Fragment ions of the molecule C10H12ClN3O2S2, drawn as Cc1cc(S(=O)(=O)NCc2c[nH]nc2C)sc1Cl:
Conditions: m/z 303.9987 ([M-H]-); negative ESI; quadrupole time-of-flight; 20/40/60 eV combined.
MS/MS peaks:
Big peaks [above 30% of base peak]: m/z 209.945,303.999
Mid-size peaks [5-30%]: m/z 77.966,81.046,106.041,130.972,173.968,268.022
Small peaks [below 5%]: m/z 97.012,160.973
Collision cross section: 166.2
